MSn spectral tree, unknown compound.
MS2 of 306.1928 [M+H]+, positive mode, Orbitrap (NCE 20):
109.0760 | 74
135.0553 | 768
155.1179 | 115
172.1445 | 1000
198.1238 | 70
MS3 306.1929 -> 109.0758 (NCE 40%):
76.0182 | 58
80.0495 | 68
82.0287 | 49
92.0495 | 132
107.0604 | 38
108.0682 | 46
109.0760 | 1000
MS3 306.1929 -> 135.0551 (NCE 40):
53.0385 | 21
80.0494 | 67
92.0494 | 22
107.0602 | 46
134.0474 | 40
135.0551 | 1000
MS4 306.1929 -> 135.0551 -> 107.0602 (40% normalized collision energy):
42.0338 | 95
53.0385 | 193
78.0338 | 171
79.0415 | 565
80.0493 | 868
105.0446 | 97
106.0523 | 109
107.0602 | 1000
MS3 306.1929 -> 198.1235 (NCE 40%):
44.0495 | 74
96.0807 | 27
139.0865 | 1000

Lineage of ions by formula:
C15H24N5O2+ -(C9H15N3O2)-> C6H9N2+
C15H24N5O2+ -(C8H17N3O)-> C7H7N2O+ -(CO)-> C6H7N2+
C15H24N5O2+ -(C6H8N2)-> C9H16N3O2+
- Chemical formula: C15H23N5O2
- Structure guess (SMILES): C1CN(CC(=O)NC)CCC1NC(=O)Nc1ccnc(C)c1
